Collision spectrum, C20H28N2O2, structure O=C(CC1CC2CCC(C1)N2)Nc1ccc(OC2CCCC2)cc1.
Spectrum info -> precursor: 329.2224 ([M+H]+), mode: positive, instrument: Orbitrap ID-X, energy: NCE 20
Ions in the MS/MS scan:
109.101 (3, C8H13+), 139.087 (4, C7H11N2O+), 152.107 (72, C9H14NO+), 312.197 (14, C20H26NO2+), 329.221 (100, C20H29N2O2+)
